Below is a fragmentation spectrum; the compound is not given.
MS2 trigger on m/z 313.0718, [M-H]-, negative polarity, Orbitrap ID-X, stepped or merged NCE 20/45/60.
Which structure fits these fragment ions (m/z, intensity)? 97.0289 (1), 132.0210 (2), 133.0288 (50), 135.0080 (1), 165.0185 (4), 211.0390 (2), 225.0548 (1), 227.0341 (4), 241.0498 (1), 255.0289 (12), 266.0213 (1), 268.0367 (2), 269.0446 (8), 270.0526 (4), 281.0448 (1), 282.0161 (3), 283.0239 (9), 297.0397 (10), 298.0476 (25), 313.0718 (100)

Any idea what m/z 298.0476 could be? C16H10O6-. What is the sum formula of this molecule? C17H14O6. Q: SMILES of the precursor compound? COc1cc(OC)c2c(=O)cc(-c3ccc(O)c(O)c3)oc2c1. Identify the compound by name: 5,7-Dimethoxyluteolin.
